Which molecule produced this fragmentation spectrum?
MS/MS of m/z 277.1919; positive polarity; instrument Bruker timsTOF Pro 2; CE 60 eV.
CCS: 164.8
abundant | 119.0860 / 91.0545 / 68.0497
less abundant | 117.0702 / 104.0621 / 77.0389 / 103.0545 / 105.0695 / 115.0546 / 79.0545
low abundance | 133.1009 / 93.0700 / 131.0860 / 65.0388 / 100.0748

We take [M+H]+, so the intact neutral weighs 277.1919 - 1.0073 = 276.1846 Da.
Within 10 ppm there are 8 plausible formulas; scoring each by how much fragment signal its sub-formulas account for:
C9H24N8S +0.6 ppm, 18%
C16H24N2O2 +3.1 ppm, 97%
C9H21FN8O +8.6 ppm, 28%
The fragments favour C16H24N2O2 (+3.1 ppm; RDBE 6).
The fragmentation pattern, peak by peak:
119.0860 C9H11+, loss of C7H14N2O2
117.0702 C9H9+, loss of C7H16N2O2
104.0621 C8H8+, loss of C8H17N2O2
91.0545 C7H7+, loss of C9H18N2O2; benzyl/tropylium
68.0497 C4H6N+, loss of C12H19NO2
Pretty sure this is 3-(2,4-dimethylphenyl)-N-(4-methoxypyrrolidin-3-yl)propanamide, C16H24N2O2, SMILES COC1CNCC1NC(=O)CCc1ccc(C)cc1C.
Spatial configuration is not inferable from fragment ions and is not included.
